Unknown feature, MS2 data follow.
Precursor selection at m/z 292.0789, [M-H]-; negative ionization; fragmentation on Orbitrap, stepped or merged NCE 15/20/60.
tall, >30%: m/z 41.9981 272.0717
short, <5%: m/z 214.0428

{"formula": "C15H13F2NO3", "smiles": "CCc1cc(O)c(Oc2ccc(C(N)=O)cc2F)cc1F"}
